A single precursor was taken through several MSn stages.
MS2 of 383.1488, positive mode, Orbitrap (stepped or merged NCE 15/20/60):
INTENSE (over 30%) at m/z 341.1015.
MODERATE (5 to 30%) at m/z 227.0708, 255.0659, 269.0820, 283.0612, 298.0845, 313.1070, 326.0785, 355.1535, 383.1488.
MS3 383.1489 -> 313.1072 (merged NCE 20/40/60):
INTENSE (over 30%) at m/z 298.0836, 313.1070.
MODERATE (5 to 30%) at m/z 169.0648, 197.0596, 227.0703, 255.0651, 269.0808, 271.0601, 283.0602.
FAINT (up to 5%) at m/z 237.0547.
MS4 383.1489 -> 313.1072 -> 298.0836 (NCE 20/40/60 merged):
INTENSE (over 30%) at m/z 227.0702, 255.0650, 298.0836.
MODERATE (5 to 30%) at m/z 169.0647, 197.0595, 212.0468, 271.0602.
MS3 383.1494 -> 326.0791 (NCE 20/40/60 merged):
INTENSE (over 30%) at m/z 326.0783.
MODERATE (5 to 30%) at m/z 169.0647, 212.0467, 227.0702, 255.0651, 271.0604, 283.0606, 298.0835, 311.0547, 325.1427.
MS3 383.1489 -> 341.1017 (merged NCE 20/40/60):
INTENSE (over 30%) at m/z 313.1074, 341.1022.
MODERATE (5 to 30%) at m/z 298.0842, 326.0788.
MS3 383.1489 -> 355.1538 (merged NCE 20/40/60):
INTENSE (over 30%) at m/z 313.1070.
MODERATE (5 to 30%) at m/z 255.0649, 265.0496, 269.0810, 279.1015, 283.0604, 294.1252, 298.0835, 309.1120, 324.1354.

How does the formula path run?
C22H23O6+ -(C4H6O)-> C18H17O5+ -(CH3)-> C17H14O5+
C22H23O6+ -(C4H9)-> C18H14O6+
C22H23O6+ -(C3H6)-> C19H17O6+
C22H23O6+ -(CO)-> C21H23O5+
{"adduct": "[M+H-H2O]+", "formula": "C22H24O7", "smiles": "O(C)C1=C(OC)C=C2CC(C)C3(C)C(O)c4cc5c(c(OC)c4C23C1=O)OCO5", "name": "Heteroclitin G"}
